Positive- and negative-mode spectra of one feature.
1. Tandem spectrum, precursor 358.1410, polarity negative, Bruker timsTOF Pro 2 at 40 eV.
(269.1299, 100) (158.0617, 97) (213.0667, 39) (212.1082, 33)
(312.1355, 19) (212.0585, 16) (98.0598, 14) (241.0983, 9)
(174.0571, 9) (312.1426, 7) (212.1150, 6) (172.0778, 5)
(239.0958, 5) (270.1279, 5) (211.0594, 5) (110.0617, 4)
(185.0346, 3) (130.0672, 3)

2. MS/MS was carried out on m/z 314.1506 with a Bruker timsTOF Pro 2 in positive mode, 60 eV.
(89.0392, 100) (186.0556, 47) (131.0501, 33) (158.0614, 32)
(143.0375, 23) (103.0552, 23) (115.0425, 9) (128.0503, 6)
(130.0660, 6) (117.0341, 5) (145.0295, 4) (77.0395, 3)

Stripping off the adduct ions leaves 313.1428 from 358.1410 as [M+HCOO]-, 313.1433 from 314.1506 as [M+H]+.
1. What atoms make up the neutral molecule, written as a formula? C17H19N3O3
2. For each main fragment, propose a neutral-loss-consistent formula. from the [M+HCOO]- precursor, 312.1355 C17H18N3O3-; 269.1299 C16H17N2O2-; 213.0667 C12H9N2O2-; 158.0617 C10H8NO-; 98.0598 C5H8NO-
3. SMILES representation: CC1CN(C(=O)c2cn(C)c(=O)c3ccccc23)CC1C(N)=O
